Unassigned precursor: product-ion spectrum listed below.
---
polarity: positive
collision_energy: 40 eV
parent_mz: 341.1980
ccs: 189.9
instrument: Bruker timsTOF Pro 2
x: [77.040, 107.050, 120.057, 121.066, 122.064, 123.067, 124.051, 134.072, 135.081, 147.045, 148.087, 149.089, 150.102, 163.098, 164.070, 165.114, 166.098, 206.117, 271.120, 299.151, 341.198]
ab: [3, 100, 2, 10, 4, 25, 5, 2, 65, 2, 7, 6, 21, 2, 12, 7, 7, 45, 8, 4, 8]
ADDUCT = [M+H]+
NEUTRAL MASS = 340.1899
PRECURSOR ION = C19H25N4O2+
FRAGMENTS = 299.151 C16H19N4O2+; 271.120 C14H15N4O2+; 165.114 C8H13N4+; 135.081 C9H11O+; 123.067 C5H7N4+; 121.066 C8H9O+; 107.050 C7H7O+; 77.040 C6H5+
NEUTRAL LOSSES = C3H6 (propene) to 299.151
DIAGNOSTIC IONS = 107.050 = hydroxybenzyl; 77.040 = phenyl
FORMULA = C19H24N4O2
RDBE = 10
GROUPS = benzene ring; pyrazole
SMILES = C(C)Oc1ccc(CCc2nc(-c3cn(C)nc3C(C)C)no2)cc1
